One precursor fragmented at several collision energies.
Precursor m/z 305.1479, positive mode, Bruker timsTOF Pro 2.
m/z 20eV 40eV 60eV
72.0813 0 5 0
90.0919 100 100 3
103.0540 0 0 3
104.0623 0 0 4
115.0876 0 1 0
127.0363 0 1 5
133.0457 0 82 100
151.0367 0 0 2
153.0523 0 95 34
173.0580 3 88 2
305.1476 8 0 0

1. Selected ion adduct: [M+H]+
2. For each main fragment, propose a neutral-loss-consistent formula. 173.0580 C9H8F3+, 90.0919 C4H12NO+
3. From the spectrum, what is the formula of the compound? C14H19F3N2O2
4. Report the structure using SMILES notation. CCC(CO)NC(=O)NC(C)c1ccc(C(F)(F)F)cc1
